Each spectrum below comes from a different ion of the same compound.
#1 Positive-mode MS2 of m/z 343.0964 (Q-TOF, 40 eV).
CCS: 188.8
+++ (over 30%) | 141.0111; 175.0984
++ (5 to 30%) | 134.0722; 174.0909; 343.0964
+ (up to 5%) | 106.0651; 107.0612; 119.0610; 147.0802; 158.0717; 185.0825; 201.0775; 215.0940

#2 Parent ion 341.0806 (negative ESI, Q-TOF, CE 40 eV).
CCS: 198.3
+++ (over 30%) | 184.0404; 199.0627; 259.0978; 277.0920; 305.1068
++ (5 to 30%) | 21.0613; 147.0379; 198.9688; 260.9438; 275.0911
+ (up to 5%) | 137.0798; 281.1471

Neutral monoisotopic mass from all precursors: 342.0891 from 343.0964 as [M+H]+, 342.0879 from 341.0806 as [M-H]-.
formula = C17H15ClN4O2
fragments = from the [M+H]+ precursor, 175.0984 C9H11N4+, 141.0111 C7H6ClO+
smiles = Cc1nc(-c2cccc(NC(=O)Cc3ccc(O)cc3Cl)c2)n[nH]1
